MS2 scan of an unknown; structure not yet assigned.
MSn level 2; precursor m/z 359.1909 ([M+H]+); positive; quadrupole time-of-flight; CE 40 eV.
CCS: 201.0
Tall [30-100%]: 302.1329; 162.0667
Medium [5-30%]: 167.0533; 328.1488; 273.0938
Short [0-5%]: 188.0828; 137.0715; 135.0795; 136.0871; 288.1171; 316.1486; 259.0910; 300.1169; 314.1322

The [M+H]+ assignment implies a neutral mass of 359.1909 - 1.0073 = 358.1836 Da.
54 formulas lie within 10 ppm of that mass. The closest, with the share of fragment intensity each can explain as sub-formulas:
C14H21F3N8 -1.4 ppm, 97%
C19H26N4OS +2.5 ppm, 100%
C18H31ClN2OS -2.6 ppm, 100%
Rather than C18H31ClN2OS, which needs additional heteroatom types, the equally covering C19H26N4OS is selected (+2.5 ppm, RDBE 9).
Candidate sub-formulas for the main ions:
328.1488 C18H22N3OS+, loss of methylamine (CH5N)
302.1329 C16H20N3OS+, loss of C3H7N
273.0938 C14H15N3OS+, loss of C5H12N
167.0533 C9H11OS+, loss of C10H16N4
162.0667 C8H8N3O+, loss of C11H19NS
Proposed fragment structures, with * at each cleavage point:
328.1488 *CCN(CC*)c1ccc(NC(=O)c2cc(CCC)c(C)s2)cn1
273.0938 *N(*)c1ccc(NC(=O)c2cc(CCC)c(C)s2)cn1
167.0533 *C(=O)c1cc(CCC)c(C)s1
Final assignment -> 5-methyl-N-[6-(4-methylpiperazin-1-yl)pyridin-3-yl]-4-propylthiophene-2-carboxamide, C19H26N4OS, C1CN(c2ccc(NC(=O)c3cc(CCC)c(C)s3)cn2)CCN1C
